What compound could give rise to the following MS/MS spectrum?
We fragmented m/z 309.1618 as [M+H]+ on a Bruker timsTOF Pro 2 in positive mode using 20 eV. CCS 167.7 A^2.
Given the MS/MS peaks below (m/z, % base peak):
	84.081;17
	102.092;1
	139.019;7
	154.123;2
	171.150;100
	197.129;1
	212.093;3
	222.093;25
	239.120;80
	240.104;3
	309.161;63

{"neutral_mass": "308.1536", "precursor_ion": "C16H22FN2O3+", "fragments": "239.120 C12H16FN2O2+, 222.093 C12H13FNO2+, 212.093 C13H12N2O+, 171.150 C9H19N2O+, 139.019 C7H4FO2+, 84.081 C5H10N+", "diagnostic_ions": "84.081 = tetrahydropyridinium (piperidine type)", "formula": "C16H21FN2O3", "rdbe": "7", "groups": "amide; phenol; benzene ring; piperidine; aryl fluoride", "name": "N-[1-(2-fluoro-6-hydroxybenzoyl)piperidin-3-yl]-2-methylpropanamide", "smiles": "CC(C)C(=O)NC1CCCN(C(=O)c2c(O)cccc2F)C1"}
